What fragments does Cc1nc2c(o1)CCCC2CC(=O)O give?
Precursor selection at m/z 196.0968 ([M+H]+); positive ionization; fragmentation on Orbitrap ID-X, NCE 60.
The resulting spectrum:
up to 5%: m/z 81.0695 [C6H9+], 55.0176 [C3H3O+], 42.0337
5 to 30%: m/z 108.0804 [C7H10N+], 65.0383 [C5H5+], 41.0384 [C3H5+]
over 30%: m/z 136.0753 [C8H10NO+], 95.0488 [C6H7O+], 67.0539 [C5H7+]
